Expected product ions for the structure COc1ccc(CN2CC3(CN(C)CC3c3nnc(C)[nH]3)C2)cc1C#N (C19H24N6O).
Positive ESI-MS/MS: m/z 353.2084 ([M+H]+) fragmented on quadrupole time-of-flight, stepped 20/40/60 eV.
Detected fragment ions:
- <mz>353.210</mz><i>1000</i>
- <mz>179.129</mz><i>214</i>
- <mz>177.114</mz><i>24</i>
- <mz>163.099</mz><i>39</i>
- <mz>150.103</mz><i>36</i>
- <mz>148.087</mz><i>151</i>
- <mz>146.061</mz><i>774</i>
- <mz>136.087</mz><i>174</i>
- <mz>134.072</mz><i>37</i>
- <mz>119.050</mz><i>54</i>
- <mz>107.061</mz><i>28</i>
- <mz>96.082</mz><i>41</i>
- <mz>95.061</mz><i>27</i>
- <mz>91.055</mz><i>229</i>
- <mz>84.056</mz><i>28</i>
- <mz>77.039</mz><i>39</i>
CCS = 192.0
